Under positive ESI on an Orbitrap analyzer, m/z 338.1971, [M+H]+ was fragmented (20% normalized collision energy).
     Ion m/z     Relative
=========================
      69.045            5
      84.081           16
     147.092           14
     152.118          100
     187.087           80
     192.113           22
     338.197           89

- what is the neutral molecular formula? C19H23N5O
- How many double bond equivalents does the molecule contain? 11
- Proposed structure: CCc1nc2ccccc2n1CC(=O)N1CCCCC1c1ncc[nH]1
